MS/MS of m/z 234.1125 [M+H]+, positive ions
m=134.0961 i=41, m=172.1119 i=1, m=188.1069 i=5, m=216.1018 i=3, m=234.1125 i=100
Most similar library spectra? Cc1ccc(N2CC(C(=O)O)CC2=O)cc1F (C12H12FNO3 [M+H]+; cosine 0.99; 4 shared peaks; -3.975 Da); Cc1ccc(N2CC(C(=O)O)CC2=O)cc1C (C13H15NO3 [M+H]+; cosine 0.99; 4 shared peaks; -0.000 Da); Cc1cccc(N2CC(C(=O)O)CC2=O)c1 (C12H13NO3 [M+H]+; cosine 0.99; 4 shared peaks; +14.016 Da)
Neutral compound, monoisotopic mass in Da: 233.1052
Which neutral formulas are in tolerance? C13H15NO3 (+0.1 ppm), C11H17F2NS (+1.1 ppm), C6H15N7OS (-2.8 ppm), C8H16ClN5O (+3.8 ppm), C10H16FNO4 (-4.8 ppm); 6 CHNOPSFCl formulas within 5 ppm
Formula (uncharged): C13H15NO3
Label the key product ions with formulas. 188.1069 C12H14NO+; 134.0961 C9H12N+
Which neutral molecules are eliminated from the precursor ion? CH2O2 (formic acid (or H2O + CO)) to 188.1069
Propose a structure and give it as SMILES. Cc1cccc(N2CC(C(=O)O)CC2=O)c1C
Instrument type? Orbitrap ID-X
Collision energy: NCE 20%
